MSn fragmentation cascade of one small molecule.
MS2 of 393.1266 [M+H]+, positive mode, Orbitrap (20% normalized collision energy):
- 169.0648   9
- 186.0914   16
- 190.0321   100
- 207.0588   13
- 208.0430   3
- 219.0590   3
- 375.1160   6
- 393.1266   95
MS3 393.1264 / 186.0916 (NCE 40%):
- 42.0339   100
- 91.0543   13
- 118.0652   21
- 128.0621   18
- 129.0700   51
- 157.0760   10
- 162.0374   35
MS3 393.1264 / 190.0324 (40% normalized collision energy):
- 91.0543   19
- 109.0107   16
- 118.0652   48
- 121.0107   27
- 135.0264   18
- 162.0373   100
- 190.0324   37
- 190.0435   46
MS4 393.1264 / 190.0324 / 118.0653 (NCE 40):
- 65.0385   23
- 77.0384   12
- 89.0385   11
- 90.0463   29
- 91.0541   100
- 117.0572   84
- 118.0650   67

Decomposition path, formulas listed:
C22H21N2O3S+, minus C10H9NO2S gives C12H12NO+
C22H21N2O3S+, minus C12H13NO2 gives C10H8NOS+
Q: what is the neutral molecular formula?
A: C22H20N2O3S
Q: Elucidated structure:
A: CCc1nc2ccc(C(=O)N3CCC4(CC3)OC(=O)c3ccccc34)cc2s1
